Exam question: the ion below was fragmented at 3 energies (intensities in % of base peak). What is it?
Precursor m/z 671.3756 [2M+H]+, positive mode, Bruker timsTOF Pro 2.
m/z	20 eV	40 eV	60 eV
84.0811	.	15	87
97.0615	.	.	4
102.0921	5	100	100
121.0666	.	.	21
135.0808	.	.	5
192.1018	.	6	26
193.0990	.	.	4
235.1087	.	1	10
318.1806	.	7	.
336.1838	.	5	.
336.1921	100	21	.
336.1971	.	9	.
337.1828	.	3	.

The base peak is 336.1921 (C17H26N3O4+) when the collision energy is low and 102.0921 (C5H12NO+) when it is high.
1. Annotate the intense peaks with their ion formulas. 336.1921 C17H26N3O4+, 192.1018 C11H14NO2+, 121.0666 C8H9O+, 102.0921 C5H12NO+, 84.0811 C5H10N+
2. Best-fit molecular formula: C17H25N3O4
3. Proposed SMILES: CN(C)C(=O)COc1cccc(CNC(=O)N2CCC(C)(O)C2)c1
4. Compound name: N-({3-[(dimethylcarbamoyl)methoxy]phenyl}methyl)-3-hydroxy-3-methylpyrrolidine-1-carboxamide
